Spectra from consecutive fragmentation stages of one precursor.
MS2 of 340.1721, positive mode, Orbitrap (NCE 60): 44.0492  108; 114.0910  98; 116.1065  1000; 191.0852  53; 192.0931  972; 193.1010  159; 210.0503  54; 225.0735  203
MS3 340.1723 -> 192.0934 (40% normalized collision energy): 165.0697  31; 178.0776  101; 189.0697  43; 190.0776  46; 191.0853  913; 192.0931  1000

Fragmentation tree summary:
C21H26NOS+ -(C6H14NOS)-> C15H12+
Question: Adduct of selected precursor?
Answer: [M+H]+
Question: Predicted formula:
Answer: C21H25NOS
Question: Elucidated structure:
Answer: Cc1ccc2c(c1)C(OC1CCN(C)CC1)c1ccccc1CS2
